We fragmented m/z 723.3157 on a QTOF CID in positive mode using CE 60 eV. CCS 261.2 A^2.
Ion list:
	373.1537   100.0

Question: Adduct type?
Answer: [2M+Na]+
Question: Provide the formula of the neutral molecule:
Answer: C21H22N2O3
Question: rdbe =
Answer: 12
